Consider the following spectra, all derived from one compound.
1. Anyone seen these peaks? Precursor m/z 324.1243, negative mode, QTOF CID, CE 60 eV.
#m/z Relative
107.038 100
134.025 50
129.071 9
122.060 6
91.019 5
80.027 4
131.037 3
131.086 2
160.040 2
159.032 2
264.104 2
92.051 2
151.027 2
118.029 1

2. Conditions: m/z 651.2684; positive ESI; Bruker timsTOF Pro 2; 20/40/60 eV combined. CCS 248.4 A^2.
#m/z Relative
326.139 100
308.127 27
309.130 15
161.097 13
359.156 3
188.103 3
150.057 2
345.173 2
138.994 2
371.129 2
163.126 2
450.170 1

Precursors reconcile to 325.1316 from 324.1243 as [M-H]-; 325.1306 from 651.2684 as [2M+H]+.
- Elemental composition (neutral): C19H19NO4
- Which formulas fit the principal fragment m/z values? from the [M-H]- precursor, 134.025 C7H4NO2-, 129.071 C10H9-, 122.060 C7H8NO-, 107.038 C6H5NO-, 91.019 C6H3O-
- Deduced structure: COc1cc(NC(=O)C2CC2c2cccc(C)c2)ccc1C(=O)O
